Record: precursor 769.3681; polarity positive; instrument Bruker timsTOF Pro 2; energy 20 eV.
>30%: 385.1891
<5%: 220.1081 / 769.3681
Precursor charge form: [2M+H]+
Provide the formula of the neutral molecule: C20H24N4O4
Putative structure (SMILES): CN(Cc1ccc(C(=O)O)cc1)C(=O)C1CCC(=O)N(C)C1c1cnn(C)c1
